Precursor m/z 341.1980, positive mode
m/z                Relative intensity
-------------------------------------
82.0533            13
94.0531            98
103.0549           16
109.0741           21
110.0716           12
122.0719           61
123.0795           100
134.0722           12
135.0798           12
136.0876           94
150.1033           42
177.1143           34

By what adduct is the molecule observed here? [M+H]+
Calc. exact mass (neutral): 340.1899
Candidate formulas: C16H25FN4O3 (-1.0 ppm), C19H24N4O2 (+2.3 ppm), C14H30FN2O4P (-5.9 ppm), C18H28O6 (+6.3 ppm), C14H22F2N8 (-8.3 ppm); 37 CHNOPSFCl formulas within 10 ppm
Molecular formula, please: C19H24N4O2
Write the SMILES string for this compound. COC(C)(C(=O)N1CCN(c2ccnc(C)n2)CC1)c1ccccc1
Instrument: Bruker timsTOF Pro 2
Energy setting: 60 eV
Collision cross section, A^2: 183.9
